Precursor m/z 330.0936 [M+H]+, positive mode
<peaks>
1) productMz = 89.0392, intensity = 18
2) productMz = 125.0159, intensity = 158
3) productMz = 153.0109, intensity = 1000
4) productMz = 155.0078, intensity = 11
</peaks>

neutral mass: 329.0852
formula: C15H20ClNO3S
precursor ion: C15H21ClNO3S+
fragments: 153.0109 C8H6ClO+, 125.0159 C7H6Cl+
smiles: c1cc(C(=O)N(C(C)CS(C)(=O)=O)C2CC2)c(Cl)cc1C
name: 2-chloro-N-cyclopropyl-N-(1-methanesulfonylpropan-2-yl)-4-methylbenzamide
instrument: Bruker timsTOF Pro 2
collision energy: 40 eV
ccs: 166.1
